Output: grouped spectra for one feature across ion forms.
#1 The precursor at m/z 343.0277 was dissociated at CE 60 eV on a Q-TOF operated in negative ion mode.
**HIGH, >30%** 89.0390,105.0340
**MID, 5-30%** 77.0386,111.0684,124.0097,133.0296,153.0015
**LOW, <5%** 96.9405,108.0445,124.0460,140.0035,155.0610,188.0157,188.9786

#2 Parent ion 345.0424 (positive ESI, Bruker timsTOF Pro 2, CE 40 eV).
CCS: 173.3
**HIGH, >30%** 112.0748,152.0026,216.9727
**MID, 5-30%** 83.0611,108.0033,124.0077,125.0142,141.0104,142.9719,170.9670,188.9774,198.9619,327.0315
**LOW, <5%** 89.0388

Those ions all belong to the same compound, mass 344.0350 from 343.0277 as [M-H]-, 344.0351 from 345.0424 as [M+H]+.
Formula: C12H13ClN4O4S
Fragments: from the [M+H]+ precursor, 216.9727 C8H6ClO3S+; 198.9619 C8H4ClO2S+; 188.9774 C7H6ClO2S+; 170.9670 C7H4ClOS+; 141.0104 C7H6ClO+
Smiles: Cc1c(Cl)cc(S(=O)(=O)Nc2nnn(C)c2C)cc1C(=O)O
